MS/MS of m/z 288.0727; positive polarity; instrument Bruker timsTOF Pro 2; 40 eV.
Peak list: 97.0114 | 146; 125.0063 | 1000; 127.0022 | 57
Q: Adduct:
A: [M+H]+
Q: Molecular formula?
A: C12H17NO3S2
Q: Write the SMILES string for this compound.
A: Cc1cscc1C(=O)N1CCS(=O)(=O)C(C)C1C
